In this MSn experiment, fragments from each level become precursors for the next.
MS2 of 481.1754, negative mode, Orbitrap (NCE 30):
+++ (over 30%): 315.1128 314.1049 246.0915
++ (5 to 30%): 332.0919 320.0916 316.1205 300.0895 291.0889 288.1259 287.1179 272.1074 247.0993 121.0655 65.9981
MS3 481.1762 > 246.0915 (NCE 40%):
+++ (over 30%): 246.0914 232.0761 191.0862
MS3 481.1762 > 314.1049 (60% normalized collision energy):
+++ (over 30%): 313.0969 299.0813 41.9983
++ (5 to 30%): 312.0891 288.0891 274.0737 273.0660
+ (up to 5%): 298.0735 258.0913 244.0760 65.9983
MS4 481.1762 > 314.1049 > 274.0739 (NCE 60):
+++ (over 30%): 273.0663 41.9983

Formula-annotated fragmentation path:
C29H25N2O5- -(C12H13NO4)-> C17H12NO-
Adduct: [M-H]-
Formula: C29H26N2O5
Smiles: Cc1noc(-c2ccc(-c3ccc(C4(C(=O)O)CC4)cc3)cc2)c1NC(=O)OC(C)c1ccccc1
